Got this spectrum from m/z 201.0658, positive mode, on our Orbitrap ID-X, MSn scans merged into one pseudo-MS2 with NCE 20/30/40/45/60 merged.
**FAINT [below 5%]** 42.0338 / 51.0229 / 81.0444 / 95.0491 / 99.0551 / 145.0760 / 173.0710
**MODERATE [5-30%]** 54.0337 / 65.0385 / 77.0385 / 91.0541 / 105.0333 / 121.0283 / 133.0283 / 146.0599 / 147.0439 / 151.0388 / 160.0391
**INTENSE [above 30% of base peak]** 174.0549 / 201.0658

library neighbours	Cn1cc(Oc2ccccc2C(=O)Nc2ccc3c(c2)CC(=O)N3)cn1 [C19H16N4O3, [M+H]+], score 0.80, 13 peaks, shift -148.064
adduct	[M+H-H2O]+
neutral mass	218.0691
candidate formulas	C11H10N2O3 (-0.2 ppm), C9H12F2N2S (+0.7 ppm), C7H14F3O2P (+3.4 ppm), C6H13F3N2OS (-4.5 ppm); 6 CHNOPSFCl formulas within 5 ppm
formula	C11H10N2O3
diagnostic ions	105.0333 = benzoyl, 77.0385 = phenyl
groups	carboxylic acid, benzene ring, pyrazole
smiles	Cn1cc(Oc2ccccc2C(=O)O)cn1
